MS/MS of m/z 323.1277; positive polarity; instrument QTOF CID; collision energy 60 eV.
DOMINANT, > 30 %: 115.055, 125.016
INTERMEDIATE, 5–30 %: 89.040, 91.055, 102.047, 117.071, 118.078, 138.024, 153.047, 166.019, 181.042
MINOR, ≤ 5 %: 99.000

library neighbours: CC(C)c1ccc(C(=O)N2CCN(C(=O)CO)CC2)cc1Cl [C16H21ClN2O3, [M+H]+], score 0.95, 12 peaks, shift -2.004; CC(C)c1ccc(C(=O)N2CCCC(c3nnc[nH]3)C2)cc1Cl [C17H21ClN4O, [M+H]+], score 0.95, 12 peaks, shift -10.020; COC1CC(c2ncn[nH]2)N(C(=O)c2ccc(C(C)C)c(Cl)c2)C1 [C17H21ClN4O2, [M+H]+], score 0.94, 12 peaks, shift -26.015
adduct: [M+H]+
candidate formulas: C12H19F5O4 (+0.2 ppm), C15H19ClN4O2 (+2.4 ppm), C9H19F4N4O2P (+7.0 ppm), C10H17ClF2N8 (-8.9 ppm); 58 CHNOPSFCl formulas within 10 ppm
formula: C15H19ClN4O2
fragments: 181.042 C10H10ClO+, 138.024 C8H7Cl+, 125.016 C7H6Cl+, 117.071 C9H9+, 115.055 C9H7+
diagnostic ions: 125.016 = chlorobenzyl, 91.055 = benzyl/tropylium
smiles: CC(C)c1ccc(C(=O)NCCCc2nc(=O)[nH][nH]2)cc1Cl
name: 3-chloro-N-[3-(5-oxo-2,5-dihydro-1H-1,2,4-triazol-3-yl)propyl]-4-(propan-2-yl)benzamide
